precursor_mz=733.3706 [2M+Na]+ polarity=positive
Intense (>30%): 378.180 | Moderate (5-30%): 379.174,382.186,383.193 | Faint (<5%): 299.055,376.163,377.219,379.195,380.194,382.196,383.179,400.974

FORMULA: C20H25N3O3
INSTRUMENT: Bruker timsTOF Pro 2
COLLISION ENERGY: 60 eV
CCS: 268.4
